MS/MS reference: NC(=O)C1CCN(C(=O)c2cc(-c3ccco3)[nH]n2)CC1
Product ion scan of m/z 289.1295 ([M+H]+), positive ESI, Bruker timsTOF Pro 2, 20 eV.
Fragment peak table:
84.0812, 6.5
111.0909, 3.4
112.0767, 12.6
129.1030, 15.3
161.0354, 72.3
190.0616, 26.2
244.1086, 95.8
272.1042, 100.0
289.1300, 96.1
Ion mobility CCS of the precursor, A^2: 166.1
